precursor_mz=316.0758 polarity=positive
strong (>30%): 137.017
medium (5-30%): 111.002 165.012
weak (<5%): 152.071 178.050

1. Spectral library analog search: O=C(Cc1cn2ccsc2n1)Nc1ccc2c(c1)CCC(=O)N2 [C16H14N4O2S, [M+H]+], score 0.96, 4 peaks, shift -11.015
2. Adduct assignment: [M+H]+
3. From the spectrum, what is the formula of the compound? C15H13N3O3S
4. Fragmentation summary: 165.012 C7H5N2OS+, 137.017 C6H5N2S+
5. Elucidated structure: O=C(Cc1cn2ccsc2n1)Nc1ccc2c(c1)OCCO2
6. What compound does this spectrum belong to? N-(2,3-dihydro-1,4-benzodioxin-6-yl)-2-{imidazo[2,1-b][1,3]thiazol-6-yl}acetamide
7. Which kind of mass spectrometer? Bruker timsTOF Pro 2
8. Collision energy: 40 eV
9. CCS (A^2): 176.8
